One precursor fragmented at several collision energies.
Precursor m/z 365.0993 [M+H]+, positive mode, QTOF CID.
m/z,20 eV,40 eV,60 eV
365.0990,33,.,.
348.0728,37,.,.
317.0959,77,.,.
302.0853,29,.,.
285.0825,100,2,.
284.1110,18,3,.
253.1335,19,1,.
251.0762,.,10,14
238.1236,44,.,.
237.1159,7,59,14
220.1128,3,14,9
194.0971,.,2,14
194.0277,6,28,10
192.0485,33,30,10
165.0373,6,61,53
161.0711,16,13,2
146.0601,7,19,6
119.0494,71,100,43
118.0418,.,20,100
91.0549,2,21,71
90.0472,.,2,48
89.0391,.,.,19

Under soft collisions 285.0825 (C16H15NO2S+) leads; under hard collisions 118.0418 (C8H6O+) leads.
1. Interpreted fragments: 348.0728 C17H18NO3S2+; 317.0959 C16H17N2O3S+; 302.0853 C16H16NO3S+; 285.0825 C16H15NO2S+; 284.1110 C17H18NOS+; 238.1236 C16H16NO+; 237.1159 C16H15NO+; 220.1128 C16H14N+
2. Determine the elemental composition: C17H20N2O3S2
3. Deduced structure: CSCc1ccc(C(=O)Nc2cc(S(N)(=O)=O)cc(C)c2C)cc1
